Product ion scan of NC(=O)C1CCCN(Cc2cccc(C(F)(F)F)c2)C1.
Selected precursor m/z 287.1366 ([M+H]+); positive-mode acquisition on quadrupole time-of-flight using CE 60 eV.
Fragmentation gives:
strong (>30%): 109.0450 [C7H6F+] 159.0422 [C8H6F3+]
medium (5-30%): 83.0291 99.0230 [C8H3+] 119.0296 [C8H4F+] 139.0357 [C8H5F2+]
weak (<5%): 89.0384 [C7H5+] 147.0358
CCS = 165.7
